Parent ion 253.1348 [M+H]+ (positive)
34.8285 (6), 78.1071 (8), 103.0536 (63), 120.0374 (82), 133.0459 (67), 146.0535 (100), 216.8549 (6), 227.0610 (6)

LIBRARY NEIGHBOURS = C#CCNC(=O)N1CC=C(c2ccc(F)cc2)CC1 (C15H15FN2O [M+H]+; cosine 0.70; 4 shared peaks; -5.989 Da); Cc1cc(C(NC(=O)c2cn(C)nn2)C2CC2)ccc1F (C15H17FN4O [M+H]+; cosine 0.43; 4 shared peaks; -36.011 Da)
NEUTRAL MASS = 252.1274
CANDIDATE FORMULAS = C13H17FN2O2 (+0.5 ppm), C14H21O2P (-1.6 ppm), C6H17FN8S (-2.3 ppm); 12 CHNOPSFCl formulas within 10 ppm
FORMULA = C13H17FN2O2
PRECURSOR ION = C13H18FN2O2+
SMILES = COCC(=O)N1CCNCC1c1cccc(F)c1
INSTRUMENT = Bruker timsTOF Pro 2
COLLISION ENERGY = 60 eV
CCS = 152.1
